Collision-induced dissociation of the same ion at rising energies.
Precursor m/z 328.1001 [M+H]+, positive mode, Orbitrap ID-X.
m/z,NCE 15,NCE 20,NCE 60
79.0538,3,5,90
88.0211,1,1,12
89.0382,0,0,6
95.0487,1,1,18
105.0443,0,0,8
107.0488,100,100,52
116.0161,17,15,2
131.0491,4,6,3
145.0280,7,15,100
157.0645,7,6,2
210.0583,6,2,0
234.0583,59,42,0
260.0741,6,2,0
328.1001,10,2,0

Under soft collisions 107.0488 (C7H7O+) leads; under hard collisions 145.0280 (C9H5O2+) leads.
1. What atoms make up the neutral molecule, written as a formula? C18H17NO3S
2. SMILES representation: c1ccoc1C1CCN(C(=O)c2cc3ccccc3o2)CCS1
